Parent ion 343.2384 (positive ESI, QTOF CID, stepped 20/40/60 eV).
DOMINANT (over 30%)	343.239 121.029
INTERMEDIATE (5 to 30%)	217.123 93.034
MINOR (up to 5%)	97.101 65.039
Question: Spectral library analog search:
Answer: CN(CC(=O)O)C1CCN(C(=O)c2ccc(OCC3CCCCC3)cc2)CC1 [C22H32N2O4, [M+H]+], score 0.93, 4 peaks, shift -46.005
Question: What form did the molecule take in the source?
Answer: [M+H]+
Question: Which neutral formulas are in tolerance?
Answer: C21H30N2O2 (+1.2 ppm), C16H33F3N2S (-1.6 ppm), C16H30F4N2O (+5.0 ppm); 21 CHNOPSFCl formulas within 10 ppm
Question: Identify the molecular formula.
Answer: C21H30N2O2
Question: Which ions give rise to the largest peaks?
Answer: 217.123 C14H17O2+; 121.029 C7H5O2+; 93.034 C6H5O+
Question: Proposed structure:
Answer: O=C(c1ccc(OCC2CCCCC2)cc1)N1CCC2CCC(C1)N2
